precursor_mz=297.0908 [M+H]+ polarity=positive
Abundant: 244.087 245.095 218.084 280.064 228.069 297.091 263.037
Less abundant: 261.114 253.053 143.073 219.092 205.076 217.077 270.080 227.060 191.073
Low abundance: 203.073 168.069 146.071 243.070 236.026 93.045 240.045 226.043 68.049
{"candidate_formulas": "C12H14FN4O2P (-1.1 ppm), C7H15F3N2O7 (+1.3 ppm), C16H13ClN4 (+2.2 ppm), C5H16Cl2F2N8 (-2.6 ppm); 26 CHNOPSFCl formulas within 5 ppm", "formula": "C16H13ClN4", "fragments": "280.064 C16H11ClN3+, 245.095 C16H11N3+, 244.087 C16H10N3+", "smiles": "Nc1ccc(-c2cnc(N)c(-c3ccc(Cl)cc3)c2)cn1", "instrument": "Orbitrap ID-X", "collision_energy": "NCE 60"}
